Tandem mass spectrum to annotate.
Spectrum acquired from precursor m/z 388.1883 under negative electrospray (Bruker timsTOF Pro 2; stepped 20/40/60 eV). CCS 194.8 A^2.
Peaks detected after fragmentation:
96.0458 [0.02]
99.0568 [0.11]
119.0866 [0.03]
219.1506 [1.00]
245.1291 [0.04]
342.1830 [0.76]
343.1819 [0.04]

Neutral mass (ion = [M+HCOO]-): 388.1883 - 44.9982 = 343.1901 Da.
Taking C19H25N3O3 from the 39 candidates at 10 ppm (+1.5 ppm error, RDBE 9).
Which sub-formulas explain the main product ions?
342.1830 C19H24N3O3-, loss of formic acid from the adduct (CH2O2)
245.1291 C14H17N2O2-, loss of C6H9NO3
219.1506 C13H19N2O-, loss of C7H7NO4
119.0866 C9H11-, loss of C11H15N3O5
99.0568 C4H7N2O-, loss of C16H19NO4
Annotation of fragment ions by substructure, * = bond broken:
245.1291 *C(=O)NCC(=O)NC(C)C(C)(C)c1ccccc1
219.1506 *NCC(=O)NC(C)C(C)(C)c1ccccc1
119.0866 *C(C)(C)c1ccccc1
99.0568 *NCC(=O)NC(*)C
Confirmed: CC(NC(=O)CNC(=O)NCc1ccco1)C(C)(C)c1ccccc1 (C19H25N3O3).
